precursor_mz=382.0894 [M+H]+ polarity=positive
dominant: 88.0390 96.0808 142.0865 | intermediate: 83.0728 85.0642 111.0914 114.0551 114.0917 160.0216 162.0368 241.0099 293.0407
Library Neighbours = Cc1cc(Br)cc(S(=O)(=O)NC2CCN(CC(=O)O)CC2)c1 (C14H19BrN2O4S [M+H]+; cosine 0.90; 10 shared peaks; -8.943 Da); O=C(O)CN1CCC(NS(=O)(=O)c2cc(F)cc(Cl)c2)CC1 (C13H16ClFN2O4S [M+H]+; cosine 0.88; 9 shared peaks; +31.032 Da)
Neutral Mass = 381.0817
Formula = C16H19N3O4S2
Smiles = O=C(O)CN1CCC(NS(=O)(=O)c2csc(-c3ccccc3)n2)CC1
Instrument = Bruker timsTOF Pro 2
Collision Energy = 40 eV
Ccs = 191.8
